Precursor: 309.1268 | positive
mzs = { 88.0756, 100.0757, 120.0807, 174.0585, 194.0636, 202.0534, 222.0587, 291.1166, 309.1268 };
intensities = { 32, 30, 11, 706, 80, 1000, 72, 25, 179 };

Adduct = [M+H]+
Formula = C15H20N2O3S
Fragments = 202.0534 C8H12NO3S+; 194.0636 C10H12NOS+; 174.0585 C7H12NO2S+
Rdbe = 7
Groups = amide; thioether; benzene ring; morpholine
Smiles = N1(C(=O)CSCC(=O)Nc2ccc(C)cc2)CCOCC1
Instrument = Orbitrap ID-X
Collision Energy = NCE 20
